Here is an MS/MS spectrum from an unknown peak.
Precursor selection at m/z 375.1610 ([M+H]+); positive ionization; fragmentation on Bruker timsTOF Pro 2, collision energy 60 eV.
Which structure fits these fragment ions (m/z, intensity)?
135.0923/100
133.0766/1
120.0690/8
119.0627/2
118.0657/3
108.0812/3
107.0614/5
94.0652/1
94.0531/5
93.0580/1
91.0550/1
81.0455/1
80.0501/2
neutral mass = 374.1525
fragments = 135.0923 C8H11N2+; 120.0690 C7H8N2+; 107.0614 C6H7N2+
formula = C17H22N6O2S
smiles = Cc1nn(C)c2ncc(S(=O)(=O)N(C)Cc3cn4c(n3)CCCC4)cc12
